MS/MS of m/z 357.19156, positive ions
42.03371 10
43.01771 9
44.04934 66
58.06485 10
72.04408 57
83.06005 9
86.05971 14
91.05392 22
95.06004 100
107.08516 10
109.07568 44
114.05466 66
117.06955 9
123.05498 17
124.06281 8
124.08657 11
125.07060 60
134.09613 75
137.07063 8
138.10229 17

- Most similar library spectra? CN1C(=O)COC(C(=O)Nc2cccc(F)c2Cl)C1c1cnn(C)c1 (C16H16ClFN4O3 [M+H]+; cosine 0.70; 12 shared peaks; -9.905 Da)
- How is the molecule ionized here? [M+H]+
- Anyone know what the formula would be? C19H24N4O3
- Annotated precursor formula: C19H25N4O3+
- Which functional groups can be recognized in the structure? amide; lactam; benzene ring; morpholine; pyrazole
- Annotated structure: CCc1cc(NC(=O)C2OCC(=O)N(C)C2c2cnn(C)c2)ccc1C
- Which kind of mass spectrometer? Orbitrap ID-X
- Collision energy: NCE 60%
